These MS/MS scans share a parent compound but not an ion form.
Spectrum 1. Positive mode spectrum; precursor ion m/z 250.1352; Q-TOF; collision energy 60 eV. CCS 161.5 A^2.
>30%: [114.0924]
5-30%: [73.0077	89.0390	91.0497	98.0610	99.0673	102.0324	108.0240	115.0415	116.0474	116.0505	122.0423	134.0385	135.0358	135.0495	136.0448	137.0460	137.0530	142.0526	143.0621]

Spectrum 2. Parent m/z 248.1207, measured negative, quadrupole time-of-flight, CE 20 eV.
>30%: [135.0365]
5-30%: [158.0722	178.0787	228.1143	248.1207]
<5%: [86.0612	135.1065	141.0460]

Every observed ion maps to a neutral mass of 249.1279 from 250.1352 as [M+H]+, 249.1280 from 248.1207 as [M-H]-.
Formula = C13H16FN3O
Fragments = from the [M-H]- precursor, 228.1143 C13H14N3O-, 178.0787 C9H9FN3-, 158.0722 C9H8N3-, 135.0365 C7H4FN2-
Smiles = CC(C)C(=O)NCCNc1ccc(C#N)cc1F
